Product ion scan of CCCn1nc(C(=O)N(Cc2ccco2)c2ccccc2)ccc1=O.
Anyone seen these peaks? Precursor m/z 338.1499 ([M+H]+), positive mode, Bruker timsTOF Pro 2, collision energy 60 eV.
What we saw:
- S 30-100%: 81.034 [C5H5O+] 80.014 [C4H2NO+]
- M 5-30%: 97.041 [C4H5N2O+] 95.061 [C5H7N2+] 123.056 [C6H7N2O+] 137.072 [C7H9N2O+] 96.045 [C5H6NO+] 110.048 [C5H6N2O+] 123.020 [C5H3N2O2+] 77.039 [C6H5+] 109.040 [C5H5N2O+] 95.024 [C4H3N2O+]
